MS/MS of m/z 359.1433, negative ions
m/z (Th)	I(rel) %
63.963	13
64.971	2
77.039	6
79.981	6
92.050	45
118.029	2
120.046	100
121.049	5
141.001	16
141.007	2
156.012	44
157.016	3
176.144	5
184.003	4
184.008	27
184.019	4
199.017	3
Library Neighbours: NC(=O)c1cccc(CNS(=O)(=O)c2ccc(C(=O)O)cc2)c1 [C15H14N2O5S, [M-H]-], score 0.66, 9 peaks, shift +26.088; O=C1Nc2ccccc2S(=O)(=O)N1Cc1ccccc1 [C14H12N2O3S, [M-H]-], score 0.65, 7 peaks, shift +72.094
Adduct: [M-H]-
Neutral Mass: 360.1508
Candidate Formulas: C19H24N2O3S (-0.5 ppm), C16H22F6O2 (-5.1 ppm), C15H23F2N4O2P (-5.8 ppm), C16H28N2O3S2 (-9.9 ppm); 87 CHNOPSFCl formulas within 10 ppm
Formula: C19H24N2O3S
Smiles: CC(C)C(CNS(=O)(=O)c1cccc(C(N)=O)c1)Cc1ccccc1
Name: 3-[(2-benzyl-3-methylbutyl)sulfamoyl]benzamide
Instrument: Bruker timsTOF Pro 2
Collision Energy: 60 eV
Ccs: 188.3
